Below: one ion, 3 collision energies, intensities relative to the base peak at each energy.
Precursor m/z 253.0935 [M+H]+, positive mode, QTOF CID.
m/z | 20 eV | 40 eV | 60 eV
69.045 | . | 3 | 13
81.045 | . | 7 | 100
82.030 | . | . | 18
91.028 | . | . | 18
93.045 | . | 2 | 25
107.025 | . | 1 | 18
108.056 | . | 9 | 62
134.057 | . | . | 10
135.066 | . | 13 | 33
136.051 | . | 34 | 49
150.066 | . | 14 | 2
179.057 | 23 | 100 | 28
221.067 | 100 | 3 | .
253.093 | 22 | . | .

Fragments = 221.067 C9H9N4O3+; 179.057 C7H7N4O2+
Formula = C10H12N4O4
Smiles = COC(=O)CCc1nc2c([nH]1)c(=O)[nH]c(=O)n2C
